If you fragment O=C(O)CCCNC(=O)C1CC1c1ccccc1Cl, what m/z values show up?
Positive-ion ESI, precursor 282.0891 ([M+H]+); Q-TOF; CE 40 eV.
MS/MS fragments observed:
Mz 144.058 Int 100.0, Mz 115.055 Int 13.5 = C9H7+, Mz 116.063 Int 11.7 = C9H8+, Mz 161.016 Int 6.2 = C10H6Cl+, Mz 143.049 Int 5.5 = C10H7O+, Mz 151.032 Int 2.2 = C9H8Cl+, Mz 179.027 Int 2.2 = C10H8ClO+
